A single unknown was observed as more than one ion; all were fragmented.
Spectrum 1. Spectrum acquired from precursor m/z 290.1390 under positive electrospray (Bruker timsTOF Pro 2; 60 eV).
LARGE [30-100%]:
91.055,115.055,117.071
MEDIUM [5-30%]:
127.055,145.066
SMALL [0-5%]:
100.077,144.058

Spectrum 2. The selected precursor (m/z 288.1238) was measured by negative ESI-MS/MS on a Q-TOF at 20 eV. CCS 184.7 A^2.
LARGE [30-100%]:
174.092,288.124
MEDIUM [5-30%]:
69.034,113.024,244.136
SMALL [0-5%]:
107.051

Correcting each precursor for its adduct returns 289.1317 from 290.1390 as [M+H]+, 289.1311 from 288.1238 as [M-H]-.
formula	C16H19NO4
fragments	from the [M+H]+ precursor, 145.066 C10H9O+; 127.055 C10H7+; 117.071 C9H9+; 115.055 C9H7+; 91.055 C7H7+
smiles	CC(c1cc2ccccc2o1)N(C)C(=O)CCCC(=O)O
